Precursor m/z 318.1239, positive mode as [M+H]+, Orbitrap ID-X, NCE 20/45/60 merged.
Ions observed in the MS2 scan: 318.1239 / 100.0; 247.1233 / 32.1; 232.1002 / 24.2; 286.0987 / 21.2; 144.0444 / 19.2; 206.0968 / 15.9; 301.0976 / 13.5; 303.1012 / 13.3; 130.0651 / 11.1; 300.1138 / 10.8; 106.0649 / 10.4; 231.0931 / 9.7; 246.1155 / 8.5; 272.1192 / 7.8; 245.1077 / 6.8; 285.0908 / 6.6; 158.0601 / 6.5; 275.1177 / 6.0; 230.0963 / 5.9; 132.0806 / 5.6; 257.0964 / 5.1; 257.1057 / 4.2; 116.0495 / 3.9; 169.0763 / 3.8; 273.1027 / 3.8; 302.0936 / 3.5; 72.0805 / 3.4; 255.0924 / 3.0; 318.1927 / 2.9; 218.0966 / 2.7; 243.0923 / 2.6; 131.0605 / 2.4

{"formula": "C19H15N3O2", "smiles": "Cn1cc(C2=C(c3cccc(N)c3)C(=O)NC2=O)c2ccccc21", "name": "CP21R7"}
